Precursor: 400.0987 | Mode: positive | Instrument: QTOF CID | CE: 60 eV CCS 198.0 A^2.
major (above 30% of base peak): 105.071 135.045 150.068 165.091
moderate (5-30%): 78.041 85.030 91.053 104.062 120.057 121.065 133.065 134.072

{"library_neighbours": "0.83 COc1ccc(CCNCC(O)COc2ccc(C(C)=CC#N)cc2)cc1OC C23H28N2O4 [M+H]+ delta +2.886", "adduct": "[M+H]+", "neutral_mass": "399.0907", "formula": "C18H22ClNO5S", "rdbe": "8", "smiles": "CCOc1ccc(Cl)cc1S(=O)(=O)NCCc1ccc(OC)c(OC)c1"}
